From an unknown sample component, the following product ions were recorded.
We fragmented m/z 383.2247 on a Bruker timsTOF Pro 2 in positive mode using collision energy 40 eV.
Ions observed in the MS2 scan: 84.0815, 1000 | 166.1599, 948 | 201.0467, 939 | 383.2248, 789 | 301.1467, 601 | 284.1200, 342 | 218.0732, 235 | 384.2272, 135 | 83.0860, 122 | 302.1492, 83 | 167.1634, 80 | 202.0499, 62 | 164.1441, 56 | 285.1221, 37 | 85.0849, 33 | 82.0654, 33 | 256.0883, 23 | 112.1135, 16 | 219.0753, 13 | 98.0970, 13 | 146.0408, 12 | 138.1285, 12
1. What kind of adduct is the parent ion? [M+H]+
2. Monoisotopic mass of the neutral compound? 382.2169
3. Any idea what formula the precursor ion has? C22H28FN4O+
4. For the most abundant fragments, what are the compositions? 301.1467 C16H18FN4O+, 284.1200 C16H15FN3O+, 201.0467 C11H6FN2O+, 166.1599 C11H20N+, 84.0815 C5H10N+
5. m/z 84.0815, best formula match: C5H10N+
6. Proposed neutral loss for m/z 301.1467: C6H10
7. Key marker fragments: 84.0815 = tetrahydropyridinium (piperidine type)
8. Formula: C22H27FN4O
9. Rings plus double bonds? 11
10. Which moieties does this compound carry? amide, tertiary amine, benzene ring, piperidine, pyrimidine, aryl fluoride
11. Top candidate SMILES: O=C(NC1CCN(C2CCCCC2)CC1)c1ccc(-c2cncnc2)cc1F
